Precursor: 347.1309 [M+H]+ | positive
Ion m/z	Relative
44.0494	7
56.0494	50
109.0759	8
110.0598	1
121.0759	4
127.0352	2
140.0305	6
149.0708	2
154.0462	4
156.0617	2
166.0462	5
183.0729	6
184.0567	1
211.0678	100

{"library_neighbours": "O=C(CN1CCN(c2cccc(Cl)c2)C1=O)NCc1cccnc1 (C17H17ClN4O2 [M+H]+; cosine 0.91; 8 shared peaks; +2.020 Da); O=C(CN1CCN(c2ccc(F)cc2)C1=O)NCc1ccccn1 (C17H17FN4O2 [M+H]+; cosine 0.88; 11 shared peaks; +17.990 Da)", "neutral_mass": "346.1241", "formula": "C17H16F2N4O2", "fragments": "211.0678 C10H9F2N2O+, 183.0729 C9H9F2N2+, 166.0462 C9H6F2N+, 140.0305 C7H4F2N+, 121.0759 C7H9N2+, 109.0759 C6H9N2+, 56.0494 C3H6N+, 44.0494 C2H6N+", "groups": "amide, urea, benzene ring, pyridine, aryl fluoride", "smiles": "C1CN(CC(=O)Nc2cc(C)ccn2)C(=O)N1c1ccc(F)c(F)c1", "instrument": "Orbitrap ID-X", "collision_energy": "60% (normalized)"}
